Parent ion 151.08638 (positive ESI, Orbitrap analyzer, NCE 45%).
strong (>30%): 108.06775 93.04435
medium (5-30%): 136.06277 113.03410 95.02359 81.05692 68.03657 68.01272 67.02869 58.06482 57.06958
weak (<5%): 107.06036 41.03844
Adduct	[M+H-H2O]+
Neutral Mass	168.0899
Precursor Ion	C8H11N2O+
Fragments	108.06775 C6H8N2+; 93.04435 C5H5N2+; 57.06958 C4H9+
Diagnostic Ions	57.06958 = butyl cation
Formula	C8H12N2O2
Rdbe	4
Groups	carboxylic acid, imidazole
Smiles	CC(C)(C)c1[nH]cnc1C(=O)O
